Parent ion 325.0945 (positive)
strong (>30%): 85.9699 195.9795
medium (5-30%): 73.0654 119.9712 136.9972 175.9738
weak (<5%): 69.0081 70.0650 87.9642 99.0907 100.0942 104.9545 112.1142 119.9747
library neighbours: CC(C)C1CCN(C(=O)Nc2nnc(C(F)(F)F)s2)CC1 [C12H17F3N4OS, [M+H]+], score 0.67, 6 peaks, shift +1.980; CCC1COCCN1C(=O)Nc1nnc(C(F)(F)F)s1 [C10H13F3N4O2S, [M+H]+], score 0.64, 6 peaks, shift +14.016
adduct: [M+H]+
formula: C11H15F3N4O2S
fragments: 195.9795 C4HF3N3OS+; 136.9972 C3H3F2N2S+; 119.9712 C3F2NS+; 73.0654 C4H9O+; 70.0650 C4H8N+
groups: alcohol; urea; trifluoromethyl
smiles: O=C(Nc1nnc(C(F)(F)F)s1)N(CCCCO)C1CC1
instrument: Bruker timsTOF Pro 2
collision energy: 60 eV
ccs: 165.7
